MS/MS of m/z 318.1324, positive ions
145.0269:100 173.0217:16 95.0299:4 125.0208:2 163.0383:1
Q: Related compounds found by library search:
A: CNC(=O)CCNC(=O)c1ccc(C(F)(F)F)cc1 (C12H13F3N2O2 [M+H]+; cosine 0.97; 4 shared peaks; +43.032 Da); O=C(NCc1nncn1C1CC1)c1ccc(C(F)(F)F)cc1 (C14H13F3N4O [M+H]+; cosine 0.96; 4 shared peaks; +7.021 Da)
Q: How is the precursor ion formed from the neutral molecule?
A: [M+H]+
Q: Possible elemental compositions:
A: C15H18F3NO3 (+3.9 ppm), C21H19NS (+4.1 ppm), C18H23NS2 (-6.5 ppm), C10H19ClF3N5O (+6.6 ppm), C12H20ClF4N3 (-9.7 ppm); 45 CHNOPSFCl formulas within 10 ppm
Q: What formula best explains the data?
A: C15H18F3NO3
Q: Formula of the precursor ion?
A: C15H19F3NO3+
Q: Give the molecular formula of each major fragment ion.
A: 173.0217 C8H4F3O+; 145.0269 C7H4F3+
Q: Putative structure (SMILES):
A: COC1(CO)CCN(C(=O)c2cccc(C(F)(F)F)c2)CC1
Q: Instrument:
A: Bruker timsTOF Pro 2
Q: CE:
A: 60 eV
Q: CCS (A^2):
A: 171.0
